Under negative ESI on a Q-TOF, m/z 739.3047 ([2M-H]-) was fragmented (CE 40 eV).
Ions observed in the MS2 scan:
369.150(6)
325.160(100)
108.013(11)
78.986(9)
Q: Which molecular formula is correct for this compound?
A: C17H26N2O5S
Q: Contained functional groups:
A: carboxylic acid, methoxy, tertiary amine, sulfonamide, benzene ring, piperidine
Q: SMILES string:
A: COc1cccc(C(C(=O)O)N2CCCC(CN(C)S(C)(=O)=O)C2)c1
